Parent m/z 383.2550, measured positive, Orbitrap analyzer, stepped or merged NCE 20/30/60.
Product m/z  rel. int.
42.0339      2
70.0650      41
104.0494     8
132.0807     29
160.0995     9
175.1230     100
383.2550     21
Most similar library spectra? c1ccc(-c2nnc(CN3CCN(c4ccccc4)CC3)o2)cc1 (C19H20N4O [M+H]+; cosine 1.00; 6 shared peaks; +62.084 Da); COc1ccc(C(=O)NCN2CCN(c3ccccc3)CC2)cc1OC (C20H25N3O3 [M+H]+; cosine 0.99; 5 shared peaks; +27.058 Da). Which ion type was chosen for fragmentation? [M+H]+. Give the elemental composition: C21H30N6O. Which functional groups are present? amide; primary amine; tertiary amine; aniline nitrogen; benzene ring; piperazine; pyrrolidine. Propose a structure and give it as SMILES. Cn1nccc1C1CN(C(=O)CCN2CCN(c3ccccc3)CC2)CC1N.
